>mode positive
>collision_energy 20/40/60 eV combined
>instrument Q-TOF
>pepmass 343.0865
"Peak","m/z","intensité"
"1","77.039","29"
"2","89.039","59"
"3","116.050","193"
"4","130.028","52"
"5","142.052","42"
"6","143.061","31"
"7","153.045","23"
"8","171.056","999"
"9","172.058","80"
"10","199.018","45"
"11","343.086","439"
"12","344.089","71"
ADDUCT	[M+H]+
FORMULA	C16H14N4O3S
FRAGMENTS	171.056 C10H7N2O+, 143.061 C9H7N2+
DIAGNOSTIC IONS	77.039 = phenyl
GROUPS	ester; amide; methoxy; benzene ring; pyrazole; thiazole
SMILES	c1(C(=O)OC)sc(NC(=O)c2ccnn2-c2ccccc2)nc1C
NAME	methyl 4-methyl-2-(1-phenyl-1H-pyrazole-5-amido)-1,3-thiazole-5-carboxylate
